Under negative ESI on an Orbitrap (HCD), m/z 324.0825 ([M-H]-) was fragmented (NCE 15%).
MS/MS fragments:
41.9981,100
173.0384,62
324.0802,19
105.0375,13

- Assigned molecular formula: C14H16FN3O3S
- Calculated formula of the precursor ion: C14H15FN3O3S-
- Annotate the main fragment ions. 173.0384 C6H9N2O2S-; 105.0375 C4H9OS-; 41.9981 CNO-
- Which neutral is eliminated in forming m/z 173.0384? C8H6FNO
- Propose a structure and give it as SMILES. CCOCCSc1nnc(CNC(=O)c2ccc(F)cc2)o1
